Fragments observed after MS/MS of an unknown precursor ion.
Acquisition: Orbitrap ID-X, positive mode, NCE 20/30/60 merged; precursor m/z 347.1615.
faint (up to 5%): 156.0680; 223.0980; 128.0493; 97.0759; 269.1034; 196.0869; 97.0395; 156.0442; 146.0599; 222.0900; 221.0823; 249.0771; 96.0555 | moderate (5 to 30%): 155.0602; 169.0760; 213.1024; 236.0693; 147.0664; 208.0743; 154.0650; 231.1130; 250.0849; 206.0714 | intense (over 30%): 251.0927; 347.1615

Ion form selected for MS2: [M+H]+
State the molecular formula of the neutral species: C19H18N6O
SMILES: Cc1cc(C)n(Cc2cccc(C(=O)Nc3cn4cccnc4n3)c2)n1
